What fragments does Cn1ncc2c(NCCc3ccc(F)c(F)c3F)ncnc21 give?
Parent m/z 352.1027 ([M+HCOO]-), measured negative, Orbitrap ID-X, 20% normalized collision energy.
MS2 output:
mass/charge	286.0902	306.0965	266.0840	44.9977	239.0731	224.0499	145.0266
Int.	1.00	0.88	0.78	0.09	0.06	0.05	0.04
